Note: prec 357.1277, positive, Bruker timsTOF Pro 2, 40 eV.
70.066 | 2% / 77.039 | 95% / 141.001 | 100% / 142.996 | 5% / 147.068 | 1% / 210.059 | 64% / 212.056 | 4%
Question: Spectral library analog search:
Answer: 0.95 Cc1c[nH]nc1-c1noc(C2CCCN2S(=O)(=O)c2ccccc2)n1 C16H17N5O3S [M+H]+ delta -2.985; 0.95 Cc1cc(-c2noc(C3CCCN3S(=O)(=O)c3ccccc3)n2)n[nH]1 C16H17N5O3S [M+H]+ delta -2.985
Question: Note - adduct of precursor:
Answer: [M+H]+
Question: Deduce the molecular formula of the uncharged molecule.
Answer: C19H20N2O3S
Question: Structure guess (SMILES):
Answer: O=C(C1CCCN1S(=O)(=O)c1ccccc1)N1CCc2ccccc21
Question: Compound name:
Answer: 1-[1-(benzenesulfonyl)pyrrolidine-2-carbonyl]-2,3-dihydro-1H-indole
